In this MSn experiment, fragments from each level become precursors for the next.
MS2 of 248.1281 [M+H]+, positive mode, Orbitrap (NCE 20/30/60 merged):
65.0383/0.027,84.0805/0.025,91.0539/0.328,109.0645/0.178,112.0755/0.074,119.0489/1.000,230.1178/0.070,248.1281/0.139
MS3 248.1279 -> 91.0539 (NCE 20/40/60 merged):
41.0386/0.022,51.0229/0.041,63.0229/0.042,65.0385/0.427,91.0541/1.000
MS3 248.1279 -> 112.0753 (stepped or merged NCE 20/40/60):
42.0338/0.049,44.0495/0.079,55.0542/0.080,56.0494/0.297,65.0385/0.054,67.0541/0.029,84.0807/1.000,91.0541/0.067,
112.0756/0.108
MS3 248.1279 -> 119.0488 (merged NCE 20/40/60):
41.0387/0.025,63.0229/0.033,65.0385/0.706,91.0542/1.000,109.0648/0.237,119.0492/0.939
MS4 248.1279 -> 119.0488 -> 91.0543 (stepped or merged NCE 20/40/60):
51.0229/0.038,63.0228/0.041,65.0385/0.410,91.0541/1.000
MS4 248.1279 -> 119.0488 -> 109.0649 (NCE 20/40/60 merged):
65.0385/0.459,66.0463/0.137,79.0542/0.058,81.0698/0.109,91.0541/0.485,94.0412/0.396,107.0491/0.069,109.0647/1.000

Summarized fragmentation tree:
C14H18NO3+ -(C7H11NO3)-> C7H7+
C14H18NO3+ -(C8H8O2)-> C6H10NO+
C14H18NO3+ -(C6H11NO2)-> C8H7O+ -(CO)-> C7H7+
Question: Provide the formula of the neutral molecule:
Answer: C14H17NO3
Question: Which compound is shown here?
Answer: 1-(4-methylbenzoyl)piperidine-3-carboxylic acid
Question: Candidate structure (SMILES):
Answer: Cc1ccc(C(=O)N2CCCC(C(=O)O)C2)cc1
